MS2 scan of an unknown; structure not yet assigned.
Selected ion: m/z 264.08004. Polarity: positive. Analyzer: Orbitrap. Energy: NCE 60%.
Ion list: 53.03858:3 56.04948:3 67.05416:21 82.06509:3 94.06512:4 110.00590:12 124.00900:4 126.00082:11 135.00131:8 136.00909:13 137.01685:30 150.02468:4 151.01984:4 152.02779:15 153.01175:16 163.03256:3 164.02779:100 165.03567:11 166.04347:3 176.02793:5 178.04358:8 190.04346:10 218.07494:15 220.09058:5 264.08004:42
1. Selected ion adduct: [M+H]+
2. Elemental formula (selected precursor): C12H14N3O2S+
3. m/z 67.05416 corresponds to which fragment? C5H7+
4. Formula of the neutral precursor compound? C12H13N3O2S
5. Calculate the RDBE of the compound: 8
6. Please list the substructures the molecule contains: carboxylic acid; aniline nitrogen; piperidine; thiophene; pyrimidine
7. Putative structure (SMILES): O=C(O)C1CCCN(c2ncnc3sccc23)C1
